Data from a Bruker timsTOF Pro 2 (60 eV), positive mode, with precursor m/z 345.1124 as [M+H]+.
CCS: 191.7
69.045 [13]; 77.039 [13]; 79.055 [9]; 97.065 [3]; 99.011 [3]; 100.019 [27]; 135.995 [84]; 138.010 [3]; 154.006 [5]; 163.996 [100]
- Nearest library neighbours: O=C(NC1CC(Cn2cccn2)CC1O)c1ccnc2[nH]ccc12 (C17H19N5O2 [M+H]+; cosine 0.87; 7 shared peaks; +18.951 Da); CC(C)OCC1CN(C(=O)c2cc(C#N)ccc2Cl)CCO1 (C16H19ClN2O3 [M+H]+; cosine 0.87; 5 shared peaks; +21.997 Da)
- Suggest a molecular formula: C17H17ClN4O2
- What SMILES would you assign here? c1cc(C(=O)NC2CC(Cn3ccnc3)CC2O)cc(Cl)c1C#N
